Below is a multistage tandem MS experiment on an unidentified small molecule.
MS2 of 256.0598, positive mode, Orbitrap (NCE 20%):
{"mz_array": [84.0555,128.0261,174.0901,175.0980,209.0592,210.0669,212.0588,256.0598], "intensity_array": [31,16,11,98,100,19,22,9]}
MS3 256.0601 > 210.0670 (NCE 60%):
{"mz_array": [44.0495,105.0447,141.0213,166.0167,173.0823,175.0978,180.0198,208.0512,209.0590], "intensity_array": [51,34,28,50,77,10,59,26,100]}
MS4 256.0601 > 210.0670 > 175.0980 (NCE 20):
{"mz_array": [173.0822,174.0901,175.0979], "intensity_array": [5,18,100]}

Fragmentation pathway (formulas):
C9H11ClN5O2+ -(NO2)-> C9H11ClN4+ -(Cl)-> C9H11N4+
1. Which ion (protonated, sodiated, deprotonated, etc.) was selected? [M+H]+
2. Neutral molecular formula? C9H10ClN5O2
3. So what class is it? Organonitrogen compounds / Guanidines
4. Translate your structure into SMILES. O=[N+]([O-])NC1=NCCN1Cc1ccc(Cl)nc1
5. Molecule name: Imidacloprid
